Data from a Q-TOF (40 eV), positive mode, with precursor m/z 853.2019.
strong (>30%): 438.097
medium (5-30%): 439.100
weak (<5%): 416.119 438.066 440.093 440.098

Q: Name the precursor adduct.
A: [2M+Na]+
Q: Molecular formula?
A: C20H13F4N5O
Q: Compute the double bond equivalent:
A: 15
